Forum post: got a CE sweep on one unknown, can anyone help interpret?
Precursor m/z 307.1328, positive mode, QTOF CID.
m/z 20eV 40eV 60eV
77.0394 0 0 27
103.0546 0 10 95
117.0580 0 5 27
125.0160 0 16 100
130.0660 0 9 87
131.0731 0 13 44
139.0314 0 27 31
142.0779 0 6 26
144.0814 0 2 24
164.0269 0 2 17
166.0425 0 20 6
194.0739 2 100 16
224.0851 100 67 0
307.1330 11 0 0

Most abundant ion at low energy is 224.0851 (C12H15ClNO+); at high energy it is 125.0160 (C7H6Cl+).
Adduct	[M+H]+
Fragments	224.0851 C12H15ClNO+, 194.0739 C11H13ClN+, 166.0425 C9H9ClN+, 164.0269 C9H7ClN+, 144.0814 C10H10N+, 142.0779 C11H10+, 139.0314 C8H8Cl+, 131.0731 C9H9N+
Formula	C15H19ClN4O
Smiles	CC1COC(c2cccc(Cl)c2)CN1Cc1ncnn1C
